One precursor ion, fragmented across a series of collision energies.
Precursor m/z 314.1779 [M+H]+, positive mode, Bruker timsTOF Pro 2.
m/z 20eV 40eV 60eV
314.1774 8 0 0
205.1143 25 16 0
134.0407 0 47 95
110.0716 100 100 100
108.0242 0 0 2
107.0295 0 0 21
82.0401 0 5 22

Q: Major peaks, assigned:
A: 205.1143 C12H14FN2+, 134.0407 C8H5FN+, 110.0716 C5H8N3+, 107.0295 C7H4F+, 82.0401 C3H4N3+
Q: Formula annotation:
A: C17H20FN5
Q: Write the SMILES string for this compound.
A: CC(C)C(NCc1cc(C#N)ccc1F)c1nnc2n1CCC2
Q: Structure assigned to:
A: 4-fluoro-3-{[(2-methyl-1-{5H,6H,7H-pyrrolo[2,1-c][1,2,4]triazol-3-yl}propyl)amino]methyl}benzonitrile
